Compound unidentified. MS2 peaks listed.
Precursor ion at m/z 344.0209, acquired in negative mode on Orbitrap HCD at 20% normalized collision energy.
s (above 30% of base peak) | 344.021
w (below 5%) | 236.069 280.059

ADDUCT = [M-H]-
FORMULA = C14H10F3NO4S
SMILES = O=C(O)c1ccc(S(=O)(=O)Nc2cccc(C(F)(F)F)c2)cc1
